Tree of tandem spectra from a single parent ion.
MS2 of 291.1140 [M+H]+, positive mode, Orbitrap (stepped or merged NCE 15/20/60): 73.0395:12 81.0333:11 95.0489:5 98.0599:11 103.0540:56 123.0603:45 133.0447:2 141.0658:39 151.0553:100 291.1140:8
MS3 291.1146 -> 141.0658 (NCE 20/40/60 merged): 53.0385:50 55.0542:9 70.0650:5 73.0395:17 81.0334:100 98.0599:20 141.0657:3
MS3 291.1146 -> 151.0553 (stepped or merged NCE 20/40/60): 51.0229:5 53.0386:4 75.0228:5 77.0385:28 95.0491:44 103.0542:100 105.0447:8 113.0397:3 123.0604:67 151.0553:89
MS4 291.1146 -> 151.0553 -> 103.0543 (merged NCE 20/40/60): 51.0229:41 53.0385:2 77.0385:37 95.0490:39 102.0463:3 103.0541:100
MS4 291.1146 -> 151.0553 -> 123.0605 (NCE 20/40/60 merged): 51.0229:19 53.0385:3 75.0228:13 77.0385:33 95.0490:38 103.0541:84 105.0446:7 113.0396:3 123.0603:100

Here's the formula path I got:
C15H16FN2O3+ -(C9H7FO)-> C6H9N2O2+
C15H16FN2O3+ -(C6H8N2O2)-> C9H8FO+ -(CHFO)-> C8H7+
C15H16FN2O3+ -(C6H8N2O2)-> C9H8FO+ -(CO)-> C8H8F+
1. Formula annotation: C15H15FN2O3
2. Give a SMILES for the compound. O=C(NCc1ccoc1)NC1CCOc2ccc(F)cc21
